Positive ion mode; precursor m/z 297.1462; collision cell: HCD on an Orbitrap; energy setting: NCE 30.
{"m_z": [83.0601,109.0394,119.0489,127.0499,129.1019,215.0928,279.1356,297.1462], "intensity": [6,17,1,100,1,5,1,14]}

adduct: [M+H]+
formula: C15H16N6O
smiles: Cc1cc(C)n(-c2ccc(NC(=O)c3cn(C)cn3)cn2)n1
